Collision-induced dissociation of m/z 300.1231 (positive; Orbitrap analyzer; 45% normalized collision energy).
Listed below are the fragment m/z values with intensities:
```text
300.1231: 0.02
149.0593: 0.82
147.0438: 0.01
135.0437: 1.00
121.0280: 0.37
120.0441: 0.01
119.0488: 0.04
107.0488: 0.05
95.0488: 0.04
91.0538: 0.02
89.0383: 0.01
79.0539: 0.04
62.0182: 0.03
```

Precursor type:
[M+H]+
What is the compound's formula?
C17H17NO4
Main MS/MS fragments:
149.0593 C9H9O2+, 135.0437 C8H7O2+, 121.0280 C7H5O2+, 119.0488 C8H7O+, 107.0488 C7H7O+, 95.0488 C6H7O+, 79.0539 C6H7+
Proposed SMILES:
CCOc1ccc(C(=O)NCc2cccc(C(=O)O)c2)cc1
